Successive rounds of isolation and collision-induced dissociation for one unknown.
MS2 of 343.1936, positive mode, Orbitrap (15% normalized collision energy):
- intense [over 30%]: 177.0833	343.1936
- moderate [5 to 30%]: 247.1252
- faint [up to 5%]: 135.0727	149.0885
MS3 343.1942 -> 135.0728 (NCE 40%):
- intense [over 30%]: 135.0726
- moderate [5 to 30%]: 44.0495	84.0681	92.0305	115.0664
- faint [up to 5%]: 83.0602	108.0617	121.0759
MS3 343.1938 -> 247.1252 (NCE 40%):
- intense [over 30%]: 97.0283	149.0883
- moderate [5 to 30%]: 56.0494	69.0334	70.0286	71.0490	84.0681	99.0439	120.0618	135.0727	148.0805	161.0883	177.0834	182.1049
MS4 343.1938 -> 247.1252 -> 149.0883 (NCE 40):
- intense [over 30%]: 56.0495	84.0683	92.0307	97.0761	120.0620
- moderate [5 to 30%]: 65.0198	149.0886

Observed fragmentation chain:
C16H25F2N4O2+ -(C11H16N2O2)-> C5H9F2N2+
C16H25F2N4O2+ -(C5H8N2)-> C11H17F2N2O2+ -(C5H6O2)-> C6H11F2N2+
Q: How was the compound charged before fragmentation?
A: [M+H]+
Q: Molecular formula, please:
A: C16H24F2N4O2
Q: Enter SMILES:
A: C1CN(CC(F)F)CCN1C(=O)C1CCOC1c1ccnn1CC
